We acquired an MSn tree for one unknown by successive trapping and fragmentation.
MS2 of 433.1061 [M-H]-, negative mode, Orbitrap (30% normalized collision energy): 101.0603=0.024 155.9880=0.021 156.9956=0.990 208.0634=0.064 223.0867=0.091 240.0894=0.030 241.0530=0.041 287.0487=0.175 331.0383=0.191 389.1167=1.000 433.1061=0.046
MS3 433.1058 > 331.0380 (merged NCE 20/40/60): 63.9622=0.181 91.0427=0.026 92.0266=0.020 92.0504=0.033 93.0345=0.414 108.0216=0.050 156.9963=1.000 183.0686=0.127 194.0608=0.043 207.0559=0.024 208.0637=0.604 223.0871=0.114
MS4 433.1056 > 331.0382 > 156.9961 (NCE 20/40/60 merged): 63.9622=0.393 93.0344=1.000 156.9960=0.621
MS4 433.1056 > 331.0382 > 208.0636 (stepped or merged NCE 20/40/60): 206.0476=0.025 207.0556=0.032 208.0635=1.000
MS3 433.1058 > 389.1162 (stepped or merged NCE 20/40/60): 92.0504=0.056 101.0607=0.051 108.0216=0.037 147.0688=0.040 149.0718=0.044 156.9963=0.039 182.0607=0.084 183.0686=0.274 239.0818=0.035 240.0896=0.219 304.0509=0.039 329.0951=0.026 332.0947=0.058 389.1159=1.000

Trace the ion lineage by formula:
C20H21N2O7S- -(C5H10O2)-> C15H11N2O5S- -(C9H6N2O2)-> C6H5O3S-
C20H21N2O7S- -(CO2)-> C19H21N2O5S-
FORMULA: C20H22N2O7S
SMILES: O(C(=O)C(C)(C)C)c1ccc(S(=O)(=O)Nc2ccccc2C(=O)NCC(=O)O)cc1
NAME: Sivelestat
